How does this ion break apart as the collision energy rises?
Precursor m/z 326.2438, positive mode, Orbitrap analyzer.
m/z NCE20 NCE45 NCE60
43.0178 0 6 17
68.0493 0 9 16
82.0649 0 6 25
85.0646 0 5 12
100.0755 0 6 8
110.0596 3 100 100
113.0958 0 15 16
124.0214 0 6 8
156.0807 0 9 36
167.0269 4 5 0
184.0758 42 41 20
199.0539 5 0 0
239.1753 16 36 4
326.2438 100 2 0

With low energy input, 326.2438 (C17H32N3O3+) is the prominent product ion; with high energy input, 110.0596 (C6H8NO+) is.
Adduct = [M+H]+
Fragments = 239.1753 C13H23N2O2+, 113.0958 C7H13O+, 110.0596 C6H8NO+, 85.0646 C5H9O+, 82.0649 C5H8N+, 68.0493 C4H6N+, 43.0178 C2H3O+
Formula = C17H31N3O3
Smiles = CC(NC1CC(=O)N(CCN2CCOCC2)C1)C1(C)CCCO1
